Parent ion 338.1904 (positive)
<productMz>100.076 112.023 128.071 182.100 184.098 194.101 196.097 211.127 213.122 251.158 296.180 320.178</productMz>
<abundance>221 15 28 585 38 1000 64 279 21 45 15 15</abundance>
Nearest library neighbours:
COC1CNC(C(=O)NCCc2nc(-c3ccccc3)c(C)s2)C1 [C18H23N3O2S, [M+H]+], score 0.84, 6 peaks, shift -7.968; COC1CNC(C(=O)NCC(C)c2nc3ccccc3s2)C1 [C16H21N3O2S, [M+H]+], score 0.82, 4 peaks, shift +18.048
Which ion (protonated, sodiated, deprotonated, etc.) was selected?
[M+H]+
Neutral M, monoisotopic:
337.1824
Elemental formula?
C17H27N3O2S
Precursor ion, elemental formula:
C17H28N3O2S+
Identify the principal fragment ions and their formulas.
251.158 C14H23N2S+, 211.127 C11H19N2S+, 194.101 C11H16NS+, 182.100 C10H16NS+, 100.076 C5H10NO+
Key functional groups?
amide; thiazole
Give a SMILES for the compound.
CC(=O)NC(C)(C)C(=O)NCCc1nc(C2CCCCC2)cs1
MS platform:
Bruker timsTOF Pro 2
Which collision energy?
40 eV
CCS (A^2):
178.4
